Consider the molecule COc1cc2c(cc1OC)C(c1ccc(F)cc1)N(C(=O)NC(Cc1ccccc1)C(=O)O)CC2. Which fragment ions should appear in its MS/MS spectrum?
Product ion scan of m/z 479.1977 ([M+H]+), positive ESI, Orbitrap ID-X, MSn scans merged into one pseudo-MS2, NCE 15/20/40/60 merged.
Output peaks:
strong (>30%): 109.045 225.071 240.095 271.113 314.119
medium (5-30%): 83.029 123.024 133.045 165.091 187.063 197.076 256.089
